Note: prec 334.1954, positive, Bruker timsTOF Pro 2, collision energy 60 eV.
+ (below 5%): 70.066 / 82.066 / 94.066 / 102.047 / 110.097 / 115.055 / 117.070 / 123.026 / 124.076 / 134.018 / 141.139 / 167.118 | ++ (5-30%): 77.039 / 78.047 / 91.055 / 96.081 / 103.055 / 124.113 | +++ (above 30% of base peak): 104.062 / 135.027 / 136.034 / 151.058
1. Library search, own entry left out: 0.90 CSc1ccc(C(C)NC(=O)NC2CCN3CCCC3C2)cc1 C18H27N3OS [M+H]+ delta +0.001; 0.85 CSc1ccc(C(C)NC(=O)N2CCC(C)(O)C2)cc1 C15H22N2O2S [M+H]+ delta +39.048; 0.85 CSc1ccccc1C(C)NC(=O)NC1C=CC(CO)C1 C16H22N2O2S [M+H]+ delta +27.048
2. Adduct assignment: [M+H]+
3. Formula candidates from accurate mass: C18H27N3OS (+1.9 ppm), C15H25F2N3O3 (+5.2 ppm), C20H25F2NO (-6.9 ppm), C10H26ClF2N7O (+7.7 ppm), C12H27ClF3N5 (-7.8 ppm); 27 CHNOPSFCl formulas within 10 ppm
4. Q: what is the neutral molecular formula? C18H27N3OS
5. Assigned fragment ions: 151.058 C9H11S+, 136.034 C8H8S+, 135.027 C8H7S+, 104.062 C8H8+, 103.055 C8H7+, 96.081 C6H10N+, 91.055 C7H7+, 78.047 C6H6+
6. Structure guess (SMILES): CSc1ccc(C(C)NC(=O)N2CCC3CCN(C)CC32)cc1
